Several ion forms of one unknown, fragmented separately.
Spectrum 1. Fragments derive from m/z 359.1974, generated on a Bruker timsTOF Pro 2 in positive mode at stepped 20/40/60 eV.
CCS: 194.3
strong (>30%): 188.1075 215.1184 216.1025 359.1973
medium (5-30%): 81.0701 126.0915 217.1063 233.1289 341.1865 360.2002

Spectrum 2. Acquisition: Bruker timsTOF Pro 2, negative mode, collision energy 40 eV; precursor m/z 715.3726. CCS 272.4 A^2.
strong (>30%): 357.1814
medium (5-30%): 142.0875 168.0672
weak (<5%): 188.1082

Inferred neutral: 358.1901 from 359.1974 as [M+H]+, 358.1899 from 715.3726 as [2M-H]-
{"formula": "C20H26N2O4", "fragments": "from the [2M-H]- precursor, 357.1814 C20H25N2O4-, 188.1082 C12H14NO-, 168.0672 C8H10NO3-, 142.0875 C7H12NO2-", "smiles": "Cc1ccc(N2CCC(C(=O)NC3CCC(C(=O)O)CC3)C2=O)cc1C"}
